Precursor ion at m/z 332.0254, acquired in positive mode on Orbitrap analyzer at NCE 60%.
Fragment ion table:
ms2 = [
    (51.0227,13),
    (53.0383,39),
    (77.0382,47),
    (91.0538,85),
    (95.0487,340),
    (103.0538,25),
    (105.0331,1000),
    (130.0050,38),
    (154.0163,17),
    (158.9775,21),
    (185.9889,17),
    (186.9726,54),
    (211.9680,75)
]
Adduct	[M+H]+
Formula	C15H10ClN3O2S
Fragments	211.9680 C7H3ClN3OS+; 105.0331 C7H5O+; 91.0538 C7H7+; 77.0382 C6H5+
Smiles	O=C(CSc1nc(=O)n2cc(Cl)ccc2n1)c1ccccc1
